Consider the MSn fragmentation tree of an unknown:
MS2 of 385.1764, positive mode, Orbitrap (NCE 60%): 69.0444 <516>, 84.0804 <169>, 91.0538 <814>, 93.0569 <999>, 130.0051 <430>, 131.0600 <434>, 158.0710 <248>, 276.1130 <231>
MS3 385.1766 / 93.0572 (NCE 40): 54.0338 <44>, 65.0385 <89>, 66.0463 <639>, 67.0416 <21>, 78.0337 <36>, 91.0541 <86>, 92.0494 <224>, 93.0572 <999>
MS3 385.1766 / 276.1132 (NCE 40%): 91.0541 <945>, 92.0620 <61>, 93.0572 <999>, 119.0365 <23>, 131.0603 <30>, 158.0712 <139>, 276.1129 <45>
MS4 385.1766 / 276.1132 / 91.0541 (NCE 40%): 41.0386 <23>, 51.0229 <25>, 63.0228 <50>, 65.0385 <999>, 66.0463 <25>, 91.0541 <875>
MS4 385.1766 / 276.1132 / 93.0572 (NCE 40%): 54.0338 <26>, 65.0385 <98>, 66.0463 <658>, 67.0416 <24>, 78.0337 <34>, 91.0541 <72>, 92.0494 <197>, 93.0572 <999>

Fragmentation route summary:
C22H21N6O+, minus C16H14N5O gives C6H7N+
ADDUCT	[M+H]+
FORMULA	C22H20N6O
SMILES	c1cncn1-c1cc(Nc2ccc(NC(=O)Cc3ccccc3)cc2)nc(C)n1
